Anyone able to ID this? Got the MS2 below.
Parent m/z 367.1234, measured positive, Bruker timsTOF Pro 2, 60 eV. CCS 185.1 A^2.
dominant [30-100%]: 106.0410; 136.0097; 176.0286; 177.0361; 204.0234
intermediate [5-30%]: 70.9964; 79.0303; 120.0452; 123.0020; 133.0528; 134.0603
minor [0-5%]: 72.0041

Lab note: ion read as [M+H]+, so M = 367.1234 - 1.0073 = 366.1161 Da.
At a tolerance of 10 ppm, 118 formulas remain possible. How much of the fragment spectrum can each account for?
C16H19FN4O3S -0.2 ppm, 100%
C12H18N10S2 +1.1 ppm, 100%
C17H23N2O3PS -1.6 ppm, 100%
C13H17F3N4O5 +2.8 ppm, 100%
C19H18N4O2S +2.9 ppm, 100%
Both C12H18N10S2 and C19H18N4O2S rationalize the MS/MS pattern to the same extent, and the correct formula is C19H18N4O2S (+2.9 ppm, RDBE 13).
With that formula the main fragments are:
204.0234 C9H6N3OS+, loss of C10H13NO
176.0286 C8H6N3S+, loss of C11H13NO2
136.0097 C6H4N2S+, loss of C13H15N2O2
123.0020 C5H3N2S+, loss of C14H16N2O2
120.0452 C7H6NO+, loss of C12H13N3OS
Bond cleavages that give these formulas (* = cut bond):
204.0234 *C(=O)c1sc(-c2ncccn2)nc1C
176.0286 *c1sc(-c2ncccn2)nc1C
Identified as CCC1CN(C(=O)c2sc(-c3ncccn3)nc2C)c2ccccc2O1 (molecular formula C19H18N4O2S).
